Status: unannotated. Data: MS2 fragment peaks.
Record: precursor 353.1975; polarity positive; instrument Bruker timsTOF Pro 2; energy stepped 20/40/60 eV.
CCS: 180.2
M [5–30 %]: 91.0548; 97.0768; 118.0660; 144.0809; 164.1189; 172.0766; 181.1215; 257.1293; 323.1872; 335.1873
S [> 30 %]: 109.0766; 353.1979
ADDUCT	[M+H]+
NEUTRAL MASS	352.1899
FRAGMENTS	335.1873 C20H23N4O+, 323.1872 C19H23N4O+, 257.1293 C15H17N2O2+, 172.0766 C11H10NO+, 144.0809 C10H10N+, 118.0660 C8H8N+, 109.0766 C6H9N2+, 97.0768 C5H9N2+
FORMULA	C20H24N4O2
SMILES	Cc1ccc(-c2cc(CNC3CCOC3c3cnn(C)c3C)on2)cc1
NAME	(2R,3S)-2-(1,5-dimethyl-1H-pyrazol-4-yl)-N-{[3-(4-methylphenyl)-1,2-oxazol-5-yl]methyl}oxolan-3-amine
